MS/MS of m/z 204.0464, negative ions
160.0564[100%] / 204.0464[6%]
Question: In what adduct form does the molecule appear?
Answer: [M-H]-
Question: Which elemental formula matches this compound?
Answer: C11H8FNO2
Question: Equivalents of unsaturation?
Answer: 8
Question: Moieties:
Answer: carboxylic acid, benzene ring, pyridine, aryl fluoride
Question: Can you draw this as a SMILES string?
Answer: C(=O)(O)c1cnc2c(F)cc(C)cc2c1
Question: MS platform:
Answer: Orbitrap ID-X, MSn scans merged into one pseudo-MS2
Question: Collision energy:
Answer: NCE 20/30/40/60 merged
